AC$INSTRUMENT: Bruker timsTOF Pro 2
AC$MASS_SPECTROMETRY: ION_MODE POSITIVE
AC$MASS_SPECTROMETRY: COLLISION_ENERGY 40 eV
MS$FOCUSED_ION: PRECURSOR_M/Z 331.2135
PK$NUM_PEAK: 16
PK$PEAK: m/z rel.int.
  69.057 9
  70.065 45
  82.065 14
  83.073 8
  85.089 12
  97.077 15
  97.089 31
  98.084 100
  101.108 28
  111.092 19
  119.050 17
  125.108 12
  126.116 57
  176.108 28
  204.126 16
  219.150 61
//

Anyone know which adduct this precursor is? [M+H]+
From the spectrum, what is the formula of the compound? C18H26N4O2
Elucidated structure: CC(C)c1nnc(CN2CCN(CCOc3ccccc3)CC2)o1
